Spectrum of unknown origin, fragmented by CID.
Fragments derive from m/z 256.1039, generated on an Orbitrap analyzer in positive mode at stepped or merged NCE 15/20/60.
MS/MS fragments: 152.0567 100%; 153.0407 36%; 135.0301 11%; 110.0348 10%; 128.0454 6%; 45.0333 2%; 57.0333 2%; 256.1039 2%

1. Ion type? [M+H]+
2. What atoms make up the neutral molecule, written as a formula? C9H13N5O4
3. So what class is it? Organoheterocyclic compounds > Imidazopyrimidines > Purines and purine derivatives
4. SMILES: Nc1nc(=O)c2ncn(COC(CO)CO)c2[nH]1
5. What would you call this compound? Ganciclovir
6. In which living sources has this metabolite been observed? Homo sapiens, Acremonium persicinum
